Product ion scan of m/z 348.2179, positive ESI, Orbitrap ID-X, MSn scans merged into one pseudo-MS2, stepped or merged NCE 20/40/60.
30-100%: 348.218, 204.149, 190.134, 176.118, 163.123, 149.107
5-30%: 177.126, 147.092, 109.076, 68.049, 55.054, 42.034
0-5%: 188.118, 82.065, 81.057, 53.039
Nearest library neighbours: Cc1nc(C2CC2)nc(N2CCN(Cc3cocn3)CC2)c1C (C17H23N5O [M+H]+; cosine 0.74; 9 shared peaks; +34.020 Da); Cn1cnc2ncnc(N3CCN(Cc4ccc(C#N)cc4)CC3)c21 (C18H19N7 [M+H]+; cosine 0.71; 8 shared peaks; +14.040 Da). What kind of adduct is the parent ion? [M+H]+. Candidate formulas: C17H30FNO5 (-0.5 ppm), C21H25N5 (-1.1 ppm), C18H34FNS2 (-3.0 ppm); 9 CHNOPSFCl formulas within 5 ppm. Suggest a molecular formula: C21H25N5. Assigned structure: Cc1nc(C2CC2)nc(N2CCN(Cc3ccc(C#N)cc3)CC2)c1C.
